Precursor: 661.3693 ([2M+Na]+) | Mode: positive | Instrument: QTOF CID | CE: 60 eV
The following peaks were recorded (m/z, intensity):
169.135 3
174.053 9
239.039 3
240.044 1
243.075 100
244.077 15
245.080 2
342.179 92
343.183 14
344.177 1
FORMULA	C17H25N3O3
PRECURSOR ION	C34H50N6NaO6+
GROUPS	amide; urea; benzene ring; piperidine
SMILES	CC(=O)Nc1cccc(OCCNC(=O)N2CCCCC2C)c1
